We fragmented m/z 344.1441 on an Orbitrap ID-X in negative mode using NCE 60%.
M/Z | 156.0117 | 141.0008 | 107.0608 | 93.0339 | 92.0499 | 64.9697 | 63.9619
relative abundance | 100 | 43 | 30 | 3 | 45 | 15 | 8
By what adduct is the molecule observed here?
[M-H]-
Best-fit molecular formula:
C18H23N3O2S
Fragment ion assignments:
107.0608 C6H7N2-; 92.0499 C6H6N-; 64.9697 HO2S-; 63.9619 O2S-
Tentative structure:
Cc1cc(N2CCC(CNS(=O)(=O)c3ccccc3)CC2)ccn1
